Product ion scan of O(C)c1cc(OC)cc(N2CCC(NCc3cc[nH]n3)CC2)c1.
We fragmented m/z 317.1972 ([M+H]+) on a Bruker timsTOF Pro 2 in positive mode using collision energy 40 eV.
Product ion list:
strong (>30%): 166.0868 [C9H12NO2+] 220.1337 [C13H18NO2+]
medium (5-30%): 137.0602 [C8H9O2+] 138.0678 162.0924 [C10H12NO+] 163.0633 164.0713 [C9H10NO2+] 177.1149 [C9H13N4+] 178.0868 [C10H12NO2+] 190.0865 [C11H12NO2+] 192.1025 [C11H14NO2+] 205.1101
